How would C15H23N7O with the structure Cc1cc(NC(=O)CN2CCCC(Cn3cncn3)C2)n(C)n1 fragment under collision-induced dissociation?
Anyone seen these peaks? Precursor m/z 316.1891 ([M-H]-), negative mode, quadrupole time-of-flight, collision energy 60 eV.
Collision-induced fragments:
mass_to_charge = [150.067, 122.035, 110.072, 108.057, 95.049, 94.040, 81.045, 69.022, 68.026]
h = [48, 100, 650, 222, 987, 22, 35, 21, 999]
ion = ["C7H8N3O-", "C5H4N3O-", "C5H8N3-", "C5H6N3-", "C6H7O-", "C4H4N3-", "C4H5N2-", "", "C2H2N3-"]
